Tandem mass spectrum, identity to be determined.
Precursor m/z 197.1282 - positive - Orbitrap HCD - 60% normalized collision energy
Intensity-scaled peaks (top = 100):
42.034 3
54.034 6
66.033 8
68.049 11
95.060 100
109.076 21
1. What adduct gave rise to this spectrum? [M+H]+
2. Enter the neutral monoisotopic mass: 196.1212
3. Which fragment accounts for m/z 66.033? C4H4N+
4. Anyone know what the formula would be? C10H16N2O2
5. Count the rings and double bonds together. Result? 4
6. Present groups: carboxylic acid; pyrazole
7. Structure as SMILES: CC(C)(C)Cc1cn[nH]c1CC(=O)O
